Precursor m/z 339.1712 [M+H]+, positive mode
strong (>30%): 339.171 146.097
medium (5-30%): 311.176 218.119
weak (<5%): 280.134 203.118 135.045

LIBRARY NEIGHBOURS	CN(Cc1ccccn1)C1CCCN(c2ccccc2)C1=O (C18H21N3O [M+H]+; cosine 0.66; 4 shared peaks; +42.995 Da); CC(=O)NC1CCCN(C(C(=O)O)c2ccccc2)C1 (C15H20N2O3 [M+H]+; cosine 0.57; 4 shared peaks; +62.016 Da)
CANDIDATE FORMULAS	C20H22N2O3 (+2.6 ppm), C12H26N4O5S (+4.5 ppm), C16H26F3O2P (+4.9 ppm), C10H23ClF4N6 (+9.0 ppm); 45 CHNOPSFCl formulas within 10 ppm
FORMULA	C20H22N2O3
PRECURSOR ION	C20H23N2O3+
FRAGMENTS	311.176 C19H23N2O2+; 280.134 C18H18NO2+; 218.119 C13H16NO2+; 146.097 C10H12N+; 135.045 C8H7O2+
GROUPS	carboxylic acid; lactam; tertiary amine; benzene ring
SMILES	CN(Cc1ccc(C(=O)O)cc1)C1CCCN(c2ccccc2)C1=O
NAME	4-{[methyl(2-oxo-1-phenylpiperidin-3-yl)amino]methyl}benzoic acid
INSTRUMENT	Bruker timsTOF Pro 2
COLLISION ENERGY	20 eV
CCS	185.6
